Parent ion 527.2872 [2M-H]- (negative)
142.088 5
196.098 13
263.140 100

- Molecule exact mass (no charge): 264.1474
- What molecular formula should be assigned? C14H20N2O3
- What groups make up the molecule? carboxylic acid; amide
- SMILES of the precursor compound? O=C(CCn1cccc1)NC1CCC(C(=O)O)CC1
- Identified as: 4-[3-(1H-pyrrol-1-yl)propanamido]cyclohexane-1-carboxylic acid
- Which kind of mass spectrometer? Bruker timsTOF Pro 2
- Collision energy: 40 eV
- Collision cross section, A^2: 231.3
